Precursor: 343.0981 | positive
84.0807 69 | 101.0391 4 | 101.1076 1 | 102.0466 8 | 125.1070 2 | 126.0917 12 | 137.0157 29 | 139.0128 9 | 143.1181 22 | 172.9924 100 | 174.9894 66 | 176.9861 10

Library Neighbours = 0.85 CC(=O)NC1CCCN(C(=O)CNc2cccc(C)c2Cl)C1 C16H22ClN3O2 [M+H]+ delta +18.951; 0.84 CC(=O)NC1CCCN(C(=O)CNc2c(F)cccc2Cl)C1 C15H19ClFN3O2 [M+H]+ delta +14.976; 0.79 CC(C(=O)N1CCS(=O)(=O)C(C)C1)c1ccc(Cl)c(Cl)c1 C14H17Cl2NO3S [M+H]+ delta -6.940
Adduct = [M+H]+
Candidate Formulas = C16H20Cl2N2O2 (+1.9 ppm), C9H16F2N6O4S (-4.0 ppm), C22H15ClN2 (-4.5 ppm), C20H16F2OS (+5.4 ppm); 105 CHNOPSFCl formulas within 10 ppm
Formula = C16H20Cl2N2O2
Fragments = 172.9924 C8H7Cl2+, 143.1181 C7H15N2O+, 137.0157 C8H6Cl+, 126.0917 C7H12NO+, 84.0807 C5H10N+
Diagnostic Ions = 84.0807 = tetrahydropyridinium (piperidine type)
Smiles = c1ccc(Cl)c(C(C)C(=O)N2CCCC(NC(C)=O)C2)c1Cl
Instrument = Bruker timsTOF Pro 2
Collision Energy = 40 eV
Ccs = 172.3
